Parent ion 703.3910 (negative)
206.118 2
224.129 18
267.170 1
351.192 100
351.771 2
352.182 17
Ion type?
[2M-H]-
Neutral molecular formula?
C18H28N2O5
Assign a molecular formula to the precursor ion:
C36H55N4O10-
Functional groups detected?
carboxylic acid, amide, lactam, morpholine
Translate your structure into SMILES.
CC1CCC(N2CC(C(=O)N3CCOC(CC(=O)O)C3)CC2=O)CC1
Instrument:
Bruker timsTOF Pro 2
CE:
40 eV
Collision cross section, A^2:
273.6
